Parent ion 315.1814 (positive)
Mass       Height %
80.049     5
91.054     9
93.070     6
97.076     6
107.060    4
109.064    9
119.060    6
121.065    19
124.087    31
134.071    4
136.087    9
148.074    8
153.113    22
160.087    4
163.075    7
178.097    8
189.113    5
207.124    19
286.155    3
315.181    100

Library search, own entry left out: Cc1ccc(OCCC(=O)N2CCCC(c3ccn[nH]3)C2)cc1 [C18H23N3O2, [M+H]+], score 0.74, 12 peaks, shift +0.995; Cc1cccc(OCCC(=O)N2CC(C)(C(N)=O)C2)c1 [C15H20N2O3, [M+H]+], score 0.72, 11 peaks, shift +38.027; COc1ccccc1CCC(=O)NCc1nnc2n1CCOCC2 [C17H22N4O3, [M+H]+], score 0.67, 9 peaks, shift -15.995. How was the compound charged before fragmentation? [M+H]+. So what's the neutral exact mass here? 314.1743. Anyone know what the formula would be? C17H22N4O2. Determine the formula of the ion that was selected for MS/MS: C17H23N4O2+. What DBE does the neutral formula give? 9. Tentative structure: Cc1cccc(OCCC(=O)Nc2cn[nH]c2C2CCNC2)c1. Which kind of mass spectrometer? Orbitrap ID-X. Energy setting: stepped or merged NCE 20/45/60.
